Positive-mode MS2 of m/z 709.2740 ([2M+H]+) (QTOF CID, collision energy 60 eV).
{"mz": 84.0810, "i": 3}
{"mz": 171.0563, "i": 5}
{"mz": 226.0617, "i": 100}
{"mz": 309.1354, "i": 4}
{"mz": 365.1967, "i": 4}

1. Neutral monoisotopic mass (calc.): 354.1328
2. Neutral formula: C18H18N4O4
3. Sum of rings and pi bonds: 12
4. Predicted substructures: carboxylic acid; amide; benzene ring; piperidine
5. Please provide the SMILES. n1ccnc(C(=O)Nc2cccc(C(=O)N3CCCCC3C(=O)O)c2)c1
